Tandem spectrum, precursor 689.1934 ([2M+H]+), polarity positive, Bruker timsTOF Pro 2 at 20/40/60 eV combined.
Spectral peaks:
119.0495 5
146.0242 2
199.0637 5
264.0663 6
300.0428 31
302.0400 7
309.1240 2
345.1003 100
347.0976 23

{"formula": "C18H17ClN2O3", "fragments": "345.1003 C18H18ClN2O3+, 300.0428 C16H11ClNO3+, 199.0637 C9H12ClN2O+", "smiles": "CN(C)C(=O)c1ccc(Cl)c(NC(=O)C2COc3ccccc32)c1"}
